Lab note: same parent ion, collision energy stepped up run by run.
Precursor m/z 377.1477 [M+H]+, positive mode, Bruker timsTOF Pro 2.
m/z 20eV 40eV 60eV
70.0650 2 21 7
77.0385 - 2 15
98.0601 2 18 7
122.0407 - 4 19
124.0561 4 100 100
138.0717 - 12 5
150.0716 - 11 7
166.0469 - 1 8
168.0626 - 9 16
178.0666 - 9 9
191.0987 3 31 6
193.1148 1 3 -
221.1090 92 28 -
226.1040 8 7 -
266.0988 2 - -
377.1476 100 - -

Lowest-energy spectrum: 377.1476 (C20H20F3N2O2+) on top. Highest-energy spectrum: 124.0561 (C7H7FN+) on top.
- Candidate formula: C20H19F3N2O2
- Compound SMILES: O=C1C(N2CCOC(c3ccc(F)c(F)c3)C2)CCN1c1ccccc1F
